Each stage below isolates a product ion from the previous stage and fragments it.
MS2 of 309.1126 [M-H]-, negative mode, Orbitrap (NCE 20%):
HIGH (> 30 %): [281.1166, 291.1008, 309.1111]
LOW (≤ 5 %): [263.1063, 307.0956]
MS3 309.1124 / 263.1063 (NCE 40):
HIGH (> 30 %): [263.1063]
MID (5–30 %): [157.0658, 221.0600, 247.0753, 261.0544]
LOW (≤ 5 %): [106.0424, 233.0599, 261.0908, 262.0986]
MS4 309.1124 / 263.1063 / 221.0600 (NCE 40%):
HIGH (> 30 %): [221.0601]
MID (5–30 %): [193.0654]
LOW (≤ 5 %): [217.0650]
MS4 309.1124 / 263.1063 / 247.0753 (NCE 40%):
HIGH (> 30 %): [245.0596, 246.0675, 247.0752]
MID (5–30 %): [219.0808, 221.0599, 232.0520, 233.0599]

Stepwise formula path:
C19H17O4-, minus CH2O2 gives C18H15O2-, minus C3H6 gives C15H9O2-
C19H17O4-, minus CH2O2 gives C18H15O2-, minus CH4 gives C17H11O2-
{"formula": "C19H18O4", "class": "Phenanthrols", "smiles": "CC1Cc2ccc3c(c2C(O)C1)C(=O)c1cccc(O)c1C3O"}
